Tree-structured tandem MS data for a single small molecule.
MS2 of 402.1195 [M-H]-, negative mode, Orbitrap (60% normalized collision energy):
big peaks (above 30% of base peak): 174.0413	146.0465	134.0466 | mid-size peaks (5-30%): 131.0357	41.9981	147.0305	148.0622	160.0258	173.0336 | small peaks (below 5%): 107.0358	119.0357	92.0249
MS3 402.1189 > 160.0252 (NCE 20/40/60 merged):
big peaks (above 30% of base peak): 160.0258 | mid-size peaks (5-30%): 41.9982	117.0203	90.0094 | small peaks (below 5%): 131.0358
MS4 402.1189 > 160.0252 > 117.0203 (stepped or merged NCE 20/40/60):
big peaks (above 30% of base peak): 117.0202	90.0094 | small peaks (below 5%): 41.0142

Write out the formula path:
C21H16N5O4- -(C15H14O3)-> C6H2N5O- -(CHNO)-> C5HN4-
Q: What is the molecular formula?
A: C21H17N5O4
Q: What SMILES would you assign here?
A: O=C(O)Cn1cnc2c(NC(=O)OC(c3ccccc3)c3ccccc3)ncnc21
